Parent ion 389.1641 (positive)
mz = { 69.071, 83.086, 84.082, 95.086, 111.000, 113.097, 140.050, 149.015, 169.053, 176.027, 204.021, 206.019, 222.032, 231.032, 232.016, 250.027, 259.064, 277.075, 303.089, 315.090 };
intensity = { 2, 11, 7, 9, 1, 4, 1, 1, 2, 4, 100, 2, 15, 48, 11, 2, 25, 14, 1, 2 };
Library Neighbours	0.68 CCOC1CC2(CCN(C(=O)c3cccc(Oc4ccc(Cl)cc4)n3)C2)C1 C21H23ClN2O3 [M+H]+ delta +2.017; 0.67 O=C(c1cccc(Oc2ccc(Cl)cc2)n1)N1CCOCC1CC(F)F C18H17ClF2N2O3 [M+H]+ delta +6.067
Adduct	[M+H]+
Candidate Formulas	C21H25ClN2O3 (+3.7 ppm), C16H22F6N2O2 (-4.4 ppm), C12H29N4O6PS (+5.9 ppm); 114 CHNOPSFCl formulas within 10 ppm
Formula	C21H25ClN2O3
Smiles	CCN(C(=O)c1cccc(Oc2ccc(Cl)cc2)n1)C1CCOC(C)(C)C1
Instrument	Bruker timsTOF Pro 2
Collision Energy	40 eV
